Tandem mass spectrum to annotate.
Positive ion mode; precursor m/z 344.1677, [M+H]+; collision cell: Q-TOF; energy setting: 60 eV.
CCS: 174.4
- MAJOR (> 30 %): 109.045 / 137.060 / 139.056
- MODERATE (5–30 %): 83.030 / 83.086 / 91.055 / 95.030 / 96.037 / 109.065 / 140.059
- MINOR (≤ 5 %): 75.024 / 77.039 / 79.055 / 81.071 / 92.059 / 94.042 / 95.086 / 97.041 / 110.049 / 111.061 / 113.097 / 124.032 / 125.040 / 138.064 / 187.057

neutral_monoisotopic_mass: 343.1595. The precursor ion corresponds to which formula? C17H24F2NO4+. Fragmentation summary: 124.032 C7H5FO+, 109.065 C7H9O+, 109.045 C7H6F+, 91.055 C7H7+, 83.086 C6H11+. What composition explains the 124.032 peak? C7H5FO+. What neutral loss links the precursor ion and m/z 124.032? C10H19FNO3. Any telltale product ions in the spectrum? 91.055 = benzyl/tropylium. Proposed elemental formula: C17H23F2NO4. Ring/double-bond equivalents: 6. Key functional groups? amide; methoxy; benzene ring. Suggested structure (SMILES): COc1ccc(CNC(=O)C2OCCC2C(C)C)c(OC(F)F)c1.
